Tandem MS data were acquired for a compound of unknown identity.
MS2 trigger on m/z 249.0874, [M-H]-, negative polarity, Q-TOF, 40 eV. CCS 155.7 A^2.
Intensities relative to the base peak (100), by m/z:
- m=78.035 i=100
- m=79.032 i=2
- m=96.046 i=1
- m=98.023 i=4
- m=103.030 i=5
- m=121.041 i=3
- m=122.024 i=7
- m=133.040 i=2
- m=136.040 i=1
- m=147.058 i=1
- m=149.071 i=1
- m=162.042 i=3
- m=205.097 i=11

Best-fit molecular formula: C12H14N2O4
2D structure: CC1(NC(=O)c2ccnc(C(=O)O)c2)CCOC1
Record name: 4-[(3-methyloxolan-3-yl)carbamoyl]pyridine-2-carboxylic acid
